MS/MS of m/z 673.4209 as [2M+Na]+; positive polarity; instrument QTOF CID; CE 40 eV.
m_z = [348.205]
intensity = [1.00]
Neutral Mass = 325.2154
Formula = C20H27N3O
Precursor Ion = C40H54N6NaO2+
Fragments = 348.205 C20H27N3NaO+
